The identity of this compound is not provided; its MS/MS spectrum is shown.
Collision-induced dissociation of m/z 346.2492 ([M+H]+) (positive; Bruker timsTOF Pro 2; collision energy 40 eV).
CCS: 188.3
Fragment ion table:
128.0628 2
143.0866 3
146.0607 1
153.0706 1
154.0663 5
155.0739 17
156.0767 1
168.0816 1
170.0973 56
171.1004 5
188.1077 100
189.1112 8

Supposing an [M+H]+ ion, M works out to 346.2492 - 1.0073 = 345.2419 Da.
Of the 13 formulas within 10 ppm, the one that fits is C20H31N3O2 (+0.9 ppm, RDBE 7).
How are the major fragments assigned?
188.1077 C12H14NO+, loss of C8H18N2O
170.0973 C12H12N+, loss of C8H20N2O2
155.0739 C11H9N+, loss of C9H23N2O2
154.0663 C11H8N+, loss of C9H24N2O2
143.0866 C11H11+, loss of C9H21N3O2
Structural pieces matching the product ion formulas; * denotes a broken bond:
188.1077 *C(=O)c1cc(C)ccc1N1CCCC1
So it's COCCN1CCN(C(=O)c2cc(C)ccc2N2CCCC2)CC1C, which fits C20H31N3O2.
